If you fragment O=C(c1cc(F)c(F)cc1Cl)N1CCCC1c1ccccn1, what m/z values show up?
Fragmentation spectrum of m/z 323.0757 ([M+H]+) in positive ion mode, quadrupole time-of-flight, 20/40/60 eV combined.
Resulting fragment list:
peak_mz	Intensity
96.9843	0.05
112.0123	0.03
117.0577	0.43
120.0812	0.03
130.0654	0.08
132.0811	0.52
146.9812	0.26
174.9776	0.72
323.0766	1.00
